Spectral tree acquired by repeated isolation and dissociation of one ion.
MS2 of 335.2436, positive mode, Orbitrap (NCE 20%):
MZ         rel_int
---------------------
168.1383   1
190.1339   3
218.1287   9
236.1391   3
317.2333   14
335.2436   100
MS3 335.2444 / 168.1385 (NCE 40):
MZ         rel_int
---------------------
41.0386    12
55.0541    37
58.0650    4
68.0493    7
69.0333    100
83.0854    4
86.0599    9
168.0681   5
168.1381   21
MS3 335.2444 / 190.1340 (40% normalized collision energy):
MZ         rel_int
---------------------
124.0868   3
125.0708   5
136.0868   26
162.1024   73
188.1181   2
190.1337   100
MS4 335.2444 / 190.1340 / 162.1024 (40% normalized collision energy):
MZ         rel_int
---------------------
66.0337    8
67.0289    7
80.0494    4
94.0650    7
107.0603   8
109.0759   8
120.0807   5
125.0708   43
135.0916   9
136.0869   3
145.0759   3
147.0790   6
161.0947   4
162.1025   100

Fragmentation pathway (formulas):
C18H31N4O2+, minus C8H13N3O gives C10H18NO+
C18H31N4O2+, minus C7H15NO2 gives C11H16N3+, minus C2H4 gives C9H12N3+
1. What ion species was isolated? [M+H]+
2. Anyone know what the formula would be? C18H30N4O2
3. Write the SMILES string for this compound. CCC(C)C(CO)NC(=O)C1CCCN(c2nc(C)cc(C)n2)C1
